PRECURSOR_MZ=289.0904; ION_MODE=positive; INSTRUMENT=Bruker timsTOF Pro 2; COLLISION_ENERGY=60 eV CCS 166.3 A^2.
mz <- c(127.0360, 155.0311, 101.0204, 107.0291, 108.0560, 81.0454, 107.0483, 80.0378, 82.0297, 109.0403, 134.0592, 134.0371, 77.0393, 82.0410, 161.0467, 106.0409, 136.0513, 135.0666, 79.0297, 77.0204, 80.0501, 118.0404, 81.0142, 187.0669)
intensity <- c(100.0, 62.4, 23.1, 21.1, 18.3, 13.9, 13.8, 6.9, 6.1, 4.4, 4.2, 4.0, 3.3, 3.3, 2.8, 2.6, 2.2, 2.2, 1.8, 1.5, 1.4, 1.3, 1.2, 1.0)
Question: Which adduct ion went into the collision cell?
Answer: [M+H]+
Question: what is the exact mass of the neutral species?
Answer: 288.0823
Question: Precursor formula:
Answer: C14H11F2N4O+
Question: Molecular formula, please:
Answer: C14H10F2N4O
Question: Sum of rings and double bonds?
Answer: 11
Question: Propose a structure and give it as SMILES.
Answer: Cc1cc(C(=O)Nc2ccc3nncn3c2)c(F)cc1F
Question: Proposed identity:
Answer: 2,4-difluoro-5-methyl-N-{[1,2,4]triazolo[4,3-a]pyridin-6-yl}benzamide
